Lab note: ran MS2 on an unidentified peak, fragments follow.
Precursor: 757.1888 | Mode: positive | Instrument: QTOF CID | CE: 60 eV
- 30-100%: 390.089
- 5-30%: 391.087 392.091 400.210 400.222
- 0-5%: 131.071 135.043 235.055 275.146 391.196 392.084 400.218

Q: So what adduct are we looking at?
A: [2M+Na]+
Q: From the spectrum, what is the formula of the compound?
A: C19H17N3O3S
Q: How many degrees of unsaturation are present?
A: 13
Q: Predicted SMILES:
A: O=C1C(NS(=O)(=O)c2cccc3cnccc23)CCN1c1ccccc1
